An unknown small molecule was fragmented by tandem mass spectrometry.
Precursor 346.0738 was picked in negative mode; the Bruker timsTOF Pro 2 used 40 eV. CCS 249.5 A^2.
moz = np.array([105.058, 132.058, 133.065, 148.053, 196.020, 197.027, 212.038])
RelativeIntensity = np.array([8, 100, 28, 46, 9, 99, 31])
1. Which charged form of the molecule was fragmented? [M-H]-
2. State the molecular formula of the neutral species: C17H17NO5S
3. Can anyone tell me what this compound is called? 2-methyl-3-(2-methyl-2,3-dihydro-1-benzofuran-5-sulfonamido)benzoic acid
4. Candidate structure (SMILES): Cc1c(NS(=O)(=O)c2ccc3c(c2)CC(C)O3)cccc1C(=O)O
